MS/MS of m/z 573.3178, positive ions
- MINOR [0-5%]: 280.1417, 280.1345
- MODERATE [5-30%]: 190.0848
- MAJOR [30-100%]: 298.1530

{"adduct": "[2M+Na]+", "formula": "C15H21N3O2", "fragments": "298.1530 C15H21N3NaO2+; 190.0848 C9H13NNaO2+", "groups": "amide; lactam; pyridine", "smiles": "Cc1cccc(NC(=O)CN2CCCCCCC2=O)n1", "name": "N-(6-methylpyridin-2-yl)-2-(2-oxoazocan-1-yl)acetamide", "instrument": "Bruker timsTOF Pro 2", "collision_energy": "stepped 20/40/60 eV", "ccs": "238.0"}
